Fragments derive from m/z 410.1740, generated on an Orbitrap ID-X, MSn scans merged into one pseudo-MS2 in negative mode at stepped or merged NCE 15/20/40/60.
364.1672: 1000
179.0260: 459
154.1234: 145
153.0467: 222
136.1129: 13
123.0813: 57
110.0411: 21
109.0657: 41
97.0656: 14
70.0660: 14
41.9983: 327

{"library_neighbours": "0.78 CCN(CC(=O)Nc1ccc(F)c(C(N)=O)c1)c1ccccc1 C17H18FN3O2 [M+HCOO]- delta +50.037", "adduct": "[M+HCOO]-", "candidate_formulas": "C12H28N7O2PS (-1.3 ppm), C13H28ClN7OS (-1.8 ppm), C18H24FN3O4 (+2.0 ppm), C14H23N9OS (+3.2 ppm); 28 CHNOPSFCl formulas within 5 ppm", "formula": "C18H24FN3O4", "fragments": "364.1672 C18H23FN3O4-, 179.0260 C8H4FN2O2-, 154.1234 C9H16NO-, 153.0467 C7H6FN2O-, 123.0813 C8H11O-, 109.0657 C7H9O-, 41.9983 CNO-", "smiles": "NC(=O)c1cc(NC(=O)N2CCOCC2C2CCCCC2O)ccc1F"}
